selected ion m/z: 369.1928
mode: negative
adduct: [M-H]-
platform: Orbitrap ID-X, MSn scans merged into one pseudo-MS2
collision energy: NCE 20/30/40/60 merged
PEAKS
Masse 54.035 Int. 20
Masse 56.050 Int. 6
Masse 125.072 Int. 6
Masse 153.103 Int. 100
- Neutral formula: C20H26N4O3
- Deduce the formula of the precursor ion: C20H25N4O3-
- Unsaturation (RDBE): 10
- Proposed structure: c1cc(CNC(=O)N2CCCC2C(=O)NC2CC2)ccc1N1CCCC1=O
